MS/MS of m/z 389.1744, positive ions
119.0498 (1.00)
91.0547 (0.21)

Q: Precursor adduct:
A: [M+H]+
Q: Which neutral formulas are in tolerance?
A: C20H25ClN4O2 (+1.3 ppm), C26H20N4 (-4.3 ppm), C18H29O7P (+5.2 ppm), C17H35Cl2O3P (-7.6 ppm); 106 CHNOPSFCl formulas within 10 ppm
Q: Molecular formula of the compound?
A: C20H25ClN4O2
Q: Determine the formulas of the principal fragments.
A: 119.0498 C8H7O+, 91.0547 C7H7+
Q: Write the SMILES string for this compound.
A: Cc1ccc(C(=O)N2CCC(NC(=O)Cn3nc(C)c(Cl)c3C)CC2)cc1
Q: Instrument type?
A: Bruker timsTOF Pro 2
Q: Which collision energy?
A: 40 eV
Q: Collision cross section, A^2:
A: 190.0
